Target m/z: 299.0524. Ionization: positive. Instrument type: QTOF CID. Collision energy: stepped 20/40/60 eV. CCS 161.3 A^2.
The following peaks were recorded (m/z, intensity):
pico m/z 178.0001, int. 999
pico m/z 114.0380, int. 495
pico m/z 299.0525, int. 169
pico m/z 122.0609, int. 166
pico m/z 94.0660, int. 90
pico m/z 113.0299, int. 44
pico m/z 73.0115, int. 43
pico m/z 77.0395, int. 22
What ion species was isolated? [M+H]+
Suggest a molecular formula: C12H14N2O3S2
Known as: N-(2-hydroxy-6-methylphenyl)-2,4-dimethyl-1,3-thiazole-5-sulfonamide
Structure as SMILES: Cc1nc(C)c(S(=O)(=O)Nc2c(C)cccc2O)s1
